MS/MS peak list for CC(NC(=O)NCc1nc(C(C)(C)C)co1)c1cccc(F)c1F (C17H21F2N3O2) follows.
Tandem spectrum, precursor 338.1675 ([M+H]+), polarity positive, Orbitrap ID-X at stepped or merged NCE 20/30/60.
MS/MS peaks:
dominant (above 30% of base peak):
110.0961,138.0910,155.1177
intermediate (5-30%):
54.0336,57.0697,141.0508,181.0972
minor (below 5%):
91.0539,121.0445,126.0910,338.1674
